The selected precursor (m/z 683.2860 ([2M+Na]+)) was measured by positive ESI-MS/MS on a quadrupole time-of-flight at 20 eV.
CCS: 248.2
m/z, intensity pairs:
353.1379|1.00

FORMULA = C20H18N4O
FRAGMENTS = 353.1379 C20H18N4NaO+
